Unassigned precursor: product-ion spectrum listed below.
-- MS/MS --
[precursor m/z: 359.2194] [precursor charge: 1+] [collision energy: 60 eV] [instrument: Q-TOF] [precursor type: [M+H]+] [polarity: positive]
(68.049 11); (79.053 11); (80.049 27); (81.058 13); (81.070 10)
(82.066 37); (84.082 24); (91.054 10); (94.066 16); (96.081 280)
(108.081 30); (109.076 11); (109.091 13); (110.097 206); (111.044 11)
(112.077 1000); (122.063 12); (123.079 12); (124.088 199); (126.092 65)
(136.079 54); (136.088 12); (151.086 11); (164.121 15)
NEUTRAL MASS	358.2117
PRECURSOR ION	C18H27N6O2+
FRAGMENTS	112.077 C6H10NO+; 110.097 C7H12N+; 96.081 C6H10N+
DIAGNOSTIC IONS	84.082 = tetrahydropyridinium (piperidine type)
FORMULA	C18H26N6O2
RDBE	9
GROUPS	alcohol, tertiary amine, piperidine
SMILES	OC1(Cc2nc(C3CC3)no2)CCCN(Cc2nnc3n2CCCC3)C1
